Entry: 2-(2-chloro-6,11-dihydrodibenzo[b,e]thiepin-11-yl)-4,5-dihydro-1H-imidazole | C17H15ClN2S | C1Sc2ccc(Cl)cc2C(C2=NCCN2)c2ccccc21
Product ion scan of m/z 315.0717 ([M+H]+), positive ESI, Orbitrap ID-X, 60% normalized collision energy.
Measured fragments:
212.039 100 C14H9Cl+
245.019 36 C14H10ClS+
210.050 33 C14H10S+
44.049 20 C2H6N+
213.047 15 C14H10Cl+
178.078 9 C14H10+
222.050 3 C15H10S+
270.014 3 C15H9ClNS+
